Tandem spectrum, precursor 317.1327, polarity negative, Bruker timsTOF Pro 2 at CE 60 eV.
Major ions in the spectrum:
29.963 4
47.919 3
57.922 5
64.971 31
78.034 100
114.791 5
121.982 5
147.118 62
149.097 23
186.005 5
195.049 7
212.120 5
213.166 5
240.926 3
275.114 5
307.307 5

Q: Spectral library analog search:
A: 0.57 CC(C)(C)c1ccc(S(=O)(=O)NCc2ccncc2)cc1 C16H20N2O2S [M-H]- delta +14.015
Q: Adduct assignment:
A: [M-H]-
Q: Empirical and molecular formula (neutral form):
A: C17H22N2O2S
Q: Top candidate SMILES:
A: Cc1ccc(C(C)(C)C)cc1S(=O)(=O)NCc1cccnc1
Q: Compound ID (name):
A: 5-tert-butyl-2-methyl-N-[(pyridin-3-yl)methyl]benzene-1-sulfonamide
